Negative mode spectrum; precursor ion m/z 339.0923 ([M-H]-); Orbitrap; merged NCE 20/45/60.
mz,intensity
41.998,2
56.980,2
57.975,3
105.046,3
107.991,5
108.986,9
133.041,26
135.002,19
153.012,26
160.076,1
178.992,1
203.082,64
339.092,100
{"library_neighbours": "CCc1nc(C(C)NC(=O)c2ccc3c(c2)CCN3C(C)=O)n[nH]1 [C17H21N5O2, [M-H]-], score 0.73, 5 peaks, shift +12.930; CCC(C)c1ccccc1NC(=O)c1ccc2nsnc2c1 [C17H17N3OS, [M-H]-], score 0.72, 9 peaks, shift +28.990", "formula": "C17H16N4O2S", "groups": "amide; benzene ring", "smiles": "CCCC(=O)Nc1ccc(NC(=O)c2ccc3nsnc3c2)cc1", "name": "N-[4-(butanoylamino)phenyl]-2,1,3-benzothiadiazole-5-carboxamide"}
